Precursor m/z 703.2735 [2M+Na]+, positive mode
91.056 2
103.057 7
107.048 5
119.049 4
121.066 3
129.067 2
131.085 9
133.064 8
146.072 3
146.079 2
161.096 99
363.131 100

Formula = C19H20N2O4
Rdbe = 11
Smiles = COc1ccc(C(NC(=O)c2ccc(C(=O)O)c(C)n2)C2CC2)cc1
Instrument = Bruker timsTOF Pro 2
Collision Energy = 60 eV
Ccs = 268.9
